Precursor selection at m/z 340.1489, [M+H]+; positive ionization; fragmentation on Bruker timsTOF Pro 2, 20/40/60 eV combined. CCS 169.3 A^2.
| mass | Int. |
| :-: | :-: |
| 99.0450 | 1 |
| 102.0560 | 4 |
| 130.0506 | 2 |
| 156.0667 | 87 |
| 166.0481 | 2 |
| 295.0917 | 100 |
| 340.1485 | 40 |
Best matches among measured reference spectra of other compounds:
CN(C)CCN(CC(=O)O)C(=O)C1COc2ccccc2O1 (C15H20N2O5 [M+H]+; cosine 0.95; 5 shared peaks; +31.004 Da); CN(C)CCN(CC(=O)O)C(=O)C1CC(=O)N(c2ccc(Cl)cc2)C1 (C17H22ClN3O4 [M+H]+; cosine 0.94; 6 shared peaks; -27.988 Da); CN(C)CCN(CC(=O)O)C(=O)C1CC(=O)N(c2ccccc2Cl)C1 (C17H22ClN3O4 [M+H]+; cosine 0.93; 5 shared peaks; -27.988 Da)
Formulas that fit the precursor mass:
C16H22FN3O2S (-0.2 ppm), C13H20F3N3O4 (+3.0 ppm), C10H22ClF4N5O (-9.7 ppm); 50 CHNOPSFCl formulas within 10 ppm
Composition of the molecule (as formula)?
C13H20F3N3O4
Which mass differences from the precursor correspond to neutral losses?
C2H7N (dimethylamine or ethylamine) to 295.0917
Proposed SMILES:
N1(CC(F)(F)F)CC(C(=O)N(CCN(C)C)CC(=O)O)CC1=O
